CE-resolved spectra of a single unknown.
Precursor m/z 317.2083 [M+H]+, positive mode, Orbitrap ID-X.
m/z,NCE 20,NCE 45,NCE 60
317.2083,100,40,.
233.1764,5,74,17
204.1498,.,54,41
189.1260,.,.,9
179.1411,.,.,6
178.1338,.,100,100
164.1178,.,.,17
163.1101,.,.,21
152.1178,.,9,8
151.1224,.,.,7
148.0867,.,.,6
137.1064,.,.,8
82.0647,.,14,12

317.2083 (C16H25N6O+) is most intense at low collision energy but is overtaken by 178.1338 (C10H16N3+) at high collision energy.
{"formula": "C16H24N6O", "smiles": "Cc1noc(CN2CCN(c3cc(C(C)(C)C)ncn3)CC2)n1"}
